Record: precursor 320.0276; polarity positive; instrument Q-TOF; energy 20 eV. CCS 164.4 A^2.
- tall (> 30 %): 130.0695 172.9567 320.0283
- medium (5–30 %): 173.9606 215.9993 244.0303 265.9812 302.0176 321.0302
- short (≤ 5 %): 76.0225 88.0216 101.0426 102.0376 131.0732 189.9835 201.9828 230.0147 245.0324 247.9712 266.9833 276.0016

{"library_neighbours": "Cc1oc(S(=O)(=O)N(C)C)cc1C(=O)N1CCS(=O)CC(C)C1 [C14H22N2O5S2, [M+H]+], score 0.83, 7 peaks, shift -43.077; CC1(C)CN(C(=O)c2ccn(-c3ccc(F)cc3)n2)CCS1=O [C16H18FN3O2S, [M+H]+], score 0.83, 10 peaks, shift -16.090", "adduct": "[M+H]+", "neutral_mass": "319.0201", "candidate_formulas": "C11H9Cl2F2N5 (+0.1 ppm), C13H15Cl2NO2S (+0.8 ppm), C9H5ClF3N7O (+2.2 ppm), C9H8ClF2N7S (-4.8 ppm), C13H12Cl2FNO3 (+7.8 ppm); 82 CHNOPSFCl formulas within 10 ppm", "formula": "C13H15Cl2NO2S", "groups": "amide; benzene ring; aryl chloride", "smiles": "CC1CCN(C(=O)c2ccc(Cl)cc2Cl)CCS1=O"}
